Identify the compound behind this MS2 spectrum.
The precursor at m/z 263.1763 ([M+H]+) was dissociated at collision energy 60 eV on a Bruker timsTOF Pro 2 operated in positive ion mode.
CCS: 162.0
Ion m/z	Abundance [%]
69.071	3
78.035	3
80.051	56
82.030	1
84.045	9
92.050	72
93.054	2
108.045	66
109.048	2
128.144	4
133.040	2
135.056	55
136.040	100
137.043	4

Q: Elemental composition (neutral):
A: C15H22N2O2
Q: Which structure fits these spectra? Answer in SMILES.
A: CCC1CCCCCN1C(=O)c1cncc(C)c1O
